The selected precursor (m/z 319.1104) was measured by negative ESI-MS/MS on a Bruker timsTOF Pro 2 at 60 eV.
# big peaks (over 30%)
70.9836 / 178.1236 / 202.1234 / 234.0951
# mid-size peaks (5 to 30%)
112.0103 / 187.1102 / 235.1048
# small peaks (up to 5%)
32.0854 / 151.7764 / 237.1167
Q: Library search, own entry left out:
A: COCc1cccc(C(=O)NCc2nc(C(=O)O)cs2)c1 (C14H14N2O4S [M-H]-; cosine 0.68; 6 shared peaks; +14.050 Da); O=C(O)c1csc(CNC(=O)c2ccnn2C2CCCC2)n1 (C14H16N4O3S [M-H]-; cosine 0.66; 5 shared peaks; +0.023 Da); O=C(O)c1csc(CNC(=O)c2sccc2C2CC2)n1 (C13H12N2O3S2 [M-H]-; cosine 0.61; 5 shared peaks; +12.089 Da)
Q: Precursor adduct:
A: [M-H]-
Q: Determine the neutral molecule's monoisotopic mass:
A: 320.1195
Q: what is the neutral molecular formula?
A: C16H20N2O3S
Q: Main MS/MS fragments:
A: 178.1236 C11H16NO-; 112.0103 C4H4N2S-
Q: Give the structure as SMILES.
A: O=C(O)c1csc(CNC(=O)C23CC4CC(CC(C4)C2)C3)n1
